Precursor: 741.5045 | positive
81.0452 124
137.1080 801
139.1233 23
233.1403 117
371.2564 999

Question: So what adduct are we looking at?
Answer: [2M+H]+
Question: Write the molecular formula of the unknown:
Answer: C20H30N6O
Question: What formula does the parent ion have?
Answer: C40H61N12O2+
Question: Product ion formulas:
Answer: 371.2564 C20H31N6O+, 233.1403 C12H17N4O+, 137.1080 C8H13N2+, 81.0452 C4H5N2+
Question: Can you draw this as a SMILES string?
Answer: CC(C)(C)n1cc(CN2CCN(C(=O)c3[nH]nc4c3CCCC4)CC2)cn1
Question: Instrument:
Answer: Bruker timsTOF Pro 2
Question: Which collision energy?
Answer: 40 eV
Question: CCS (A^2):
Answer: 283.1
